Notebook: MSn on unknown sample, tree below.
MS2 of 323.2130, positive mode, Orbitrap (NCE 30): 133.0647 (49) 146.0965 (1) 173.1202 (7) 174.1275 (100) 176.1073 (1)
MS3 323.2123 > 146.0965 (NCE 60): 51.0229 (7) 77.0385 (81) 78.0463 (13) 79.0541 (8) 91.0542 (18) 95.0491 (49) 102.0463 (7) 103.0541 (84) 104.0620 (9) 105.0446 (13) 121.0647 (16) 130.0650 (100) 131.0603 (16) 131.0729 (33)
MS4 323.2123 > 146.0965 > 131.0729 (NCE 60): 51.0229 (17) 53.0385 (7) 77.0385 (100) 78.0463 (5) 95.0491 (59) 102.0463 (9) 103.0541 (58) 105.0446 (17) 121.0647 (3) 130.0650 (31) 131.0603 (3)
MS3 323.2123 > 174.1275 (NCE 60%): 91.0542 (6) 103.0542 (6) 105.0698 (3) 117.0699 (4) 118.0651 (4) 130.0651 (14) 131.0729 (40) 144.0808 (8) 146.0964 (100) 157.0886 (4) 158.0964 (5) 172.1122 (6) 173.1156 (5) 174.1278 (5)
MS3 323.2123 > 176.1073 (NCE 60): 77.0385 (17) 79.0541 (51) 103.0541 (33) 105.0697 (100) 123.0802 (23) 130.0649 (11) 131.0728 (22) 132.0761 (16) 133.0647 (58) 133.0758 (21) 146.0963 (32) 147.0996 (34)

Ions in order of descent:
C21H27N2O+ -(C11H15NO)-> C10H12N+ -(CH3)-> C9H9N+
C21H27N2O+ -(C9H11NO)-> C12H16N+
C21H27N2O+ -(C10H13N)-> C11H14NO+
{"adduct": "[M+H]+", "formula": "C21H26N2O", "smiles": "Cc1ccc(C(=O)NCCc2ccc3c(c2)CCCN3C)cc1C"}
